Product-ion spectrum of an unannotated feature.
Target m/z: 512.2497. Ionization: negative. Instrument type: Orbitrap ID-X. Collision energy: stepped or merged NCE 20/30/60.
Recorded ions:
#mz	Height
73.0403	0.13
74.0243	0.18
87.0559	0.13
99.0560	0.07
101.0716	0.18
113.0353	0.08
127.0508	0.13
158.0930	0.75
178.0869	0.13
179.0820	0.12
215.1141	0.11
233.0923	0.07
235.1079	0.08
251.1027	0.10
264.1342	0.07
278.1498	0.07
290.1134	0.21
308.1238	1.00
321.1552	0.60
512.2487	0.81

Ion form [M-H]-; neutral M computed as 512.2497 + 1.0073 = 513.2570.
5 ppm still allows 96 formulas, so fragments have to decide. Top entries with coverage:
C27H36FN5O2S -0.8 ppm, 94%
C18H38F2N9O2PS -1.0 ppm, 100%
C20H36N9O5P -1.4 ppm, 100%
C21H36ClN9O4 -1.8 ppm, 100%
C26H35N5O6 -3.4 ppm, 100%
Rather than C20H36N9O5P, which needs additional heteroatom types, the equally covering C26H35N5O6 is selected (-3.4 ppm, RDBE 12).
Explaining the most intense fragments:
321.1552 C15H21N4O4-, loss of C11H13NO2
290.1134 C14H16N3O4-, loss of C12H18N2O2
179.0820 C9H11N2O2-, loss of C17H23N3O4
178.0869 C10H12NO2-, loss of C16H22N4O4
158.0930 C6H12N3O2-, loss of C20H22N2O4
127.0508 C5H7N2O2-, loss of C21H27N3O4
101.0716 C4H9N2O-, loss of C22H25N3O5
87.0559 C3H7N2O-, loss of C23H27N3O5
73.0403 C2H5N2O-, loss of C24H29N3O5
Explained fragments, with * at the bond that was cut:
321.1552 *N(C)C(=O)CNC(=O)C(C)NC(=O)C(N)Cc1ccc(O)cc1
290.1134 *C(=O)CNC(=O)C(C)NC(=O)C(N)Cc1ccc(O)cc1
179.0820 *NC(=O)C(N)Cc1ccc(O)cc1
73.0403 *NC(=O)C(*)N
So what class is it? Amino acids, peptides, and analogues
The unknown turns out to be DAMGO; its formula is C26H35N5O6 and its SMILES is CC(NC(=O)C(N)Cc1ccc(O)cc1)C(=O)NCC(=O)N(C)C(Cc1ccccc1)C(=O)NCCO.
